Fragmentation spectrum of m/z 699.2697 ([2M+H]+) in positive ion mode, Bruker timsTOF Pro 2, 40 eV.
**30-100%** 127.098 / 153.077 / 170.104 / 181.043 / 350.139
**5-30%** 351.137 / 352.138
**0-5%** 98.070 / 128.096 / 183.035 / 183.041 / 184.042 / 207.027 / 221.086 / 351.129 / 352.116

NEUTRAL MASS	349.1306
FORMULA	C16H20ClN5O2
PRECURSOR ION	C32H41Cl2N10O4+
FRAGMENTS	170.104 C6H12N5O+; 153.077 C6H9N4O+; 127.098 C5H11N4+
GROUPS	urea, benzene ring, aryl chloride
SMILES	CCn1cnnc1CNC(=O)NC1CCCOc2cc(Cl)ccc21
